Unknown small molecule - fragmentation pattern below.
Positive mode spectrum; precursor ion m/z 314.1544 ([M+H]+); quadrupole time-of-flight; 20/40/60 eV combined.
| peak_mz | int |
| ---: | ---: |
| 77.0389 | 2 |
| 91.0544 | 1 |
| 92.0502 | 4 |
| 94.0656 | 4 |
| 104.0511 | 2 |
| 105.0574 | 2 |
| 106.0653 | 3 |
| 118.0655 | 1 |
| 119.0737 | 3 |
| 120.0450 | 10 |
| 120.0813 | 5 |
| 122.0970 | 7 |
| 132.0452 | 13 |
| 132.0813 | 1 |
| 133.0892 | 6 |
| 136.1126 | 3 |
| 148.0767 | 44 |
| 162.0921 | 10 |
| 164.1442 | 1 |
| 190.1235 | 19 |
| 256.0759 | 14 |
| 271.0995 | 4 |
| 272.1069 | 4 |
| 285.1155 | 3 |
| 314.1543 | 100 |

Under [M+H]+, neutral M equals 314.1544 - 1.0073 = 313.1471 Da.
formula_candidates=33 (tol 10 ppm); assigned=C14H23N3O3S; error=+3.5 ppm; rdbe=5
Fragment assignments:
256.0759 C10H14N3O3S+, loss of C4H10
190.1235 C12H16NO+, loss of C2H8N2O2S
162.0921 C10H12NO+, loss of C4H12N2O2S
148.0767 C9H10NO+, loss of C5H14N2O2S
133.0892 C9H11N+, loss of C5H13N2O3S
132.0452 C8H6NO+, loss of C6H18N2O2S
122.0970 C8H12N+, loss of C6H12N2O3S
120.0813 C8H10N+, loss of C6H14N2O3S
120.0450 C7H6NO+, loss of C7H18N2O2S
Here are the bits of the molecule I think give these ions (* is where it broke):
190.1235 *C(=O)c1ccc(N(CC)CCC)cc1
132.0452 *CNC(=O)c1ccc(*)cc1
122.0970 *c1ccc(N(*)CC)cc1
120.0813 *c1ccc(N(*)CC)cc1
Hence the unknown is CCCN(CC)c1ccc(C(=O)NCCS(N)(=O)=O)cc1, corresponding to C14H23N3O3S.
